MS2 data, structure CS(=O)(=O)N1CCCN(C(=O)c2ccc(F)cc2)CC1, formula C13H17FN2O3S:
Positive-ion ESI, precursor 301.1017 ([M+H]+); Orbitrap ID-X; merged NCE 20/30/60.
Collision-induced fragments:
(113.0394;0.07),(123.0236;1.00) [C7H4FO+],(123.0342;0.15),(301.1016;0.37) [C13H18FN2O3S+]
